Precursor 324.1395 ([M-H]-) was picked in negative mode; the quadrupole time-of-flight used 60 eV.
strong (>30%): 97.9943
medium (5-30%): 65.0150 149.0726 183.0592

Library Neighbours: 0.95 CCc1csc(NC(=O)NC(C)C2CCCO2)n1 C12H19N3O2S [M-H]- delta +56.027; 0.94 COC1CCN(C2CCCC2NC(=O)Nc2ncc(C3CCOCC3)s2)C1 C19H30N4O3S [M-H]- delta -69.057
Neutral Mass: 325.1460
Candidate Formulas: C12H24FN3O4S (-1.2 ppm), C15H23N3O3S (+2.3 ppm), C10H24ClN7OS (+5.0 ppm), C14H26Cl2FN3 (-6.2 ppm); 36 CHNOPSFCl formulas within 10 ppm
Formula: C15H23N3O3S
Smiles: CC1(NC(=O)Nc2ncc(C3CCOCC3)s2)CCCOC1
